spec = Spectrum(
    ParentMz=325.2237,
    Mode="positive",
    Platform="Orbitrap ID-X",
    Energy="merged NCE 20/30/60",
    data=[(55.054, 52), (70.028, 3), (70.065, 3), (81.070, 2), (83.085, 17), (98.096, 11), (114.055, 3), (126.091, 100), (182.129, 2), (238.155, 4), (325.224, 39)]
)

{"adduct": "[M+H]+", "neutral_mass": "324.2161", "formula": "C16H28N4O3", "fragments": "238.155 C12H20N3O2+; 126.091 C7H12NO+; 98.096 C6H12N+; 83.085 C6H11+; 55.054 C4H7+", "smiles": "O=C(N1CCCCCC1)N1CCN(C(=O)N2CCOCC2)CC1"}
